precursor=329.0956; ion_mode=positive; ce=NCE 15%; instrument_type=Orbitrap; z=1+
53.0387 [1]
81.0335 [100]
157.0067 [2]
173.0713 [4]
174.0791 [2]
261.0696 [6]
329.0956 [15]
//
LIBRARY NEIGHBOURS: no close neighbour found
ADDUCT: [M+H]+
FORMULA: C17H16N2O3S
FRAGMENTS: 261.0696 C13H13N2O2S+; 173.0713 C10H9N2O+; 81.0335 C5H5O+
SMILES: Cc1ccc(S(=O)(=O)N(Cc2ccco2)c2ccccn2)cc1
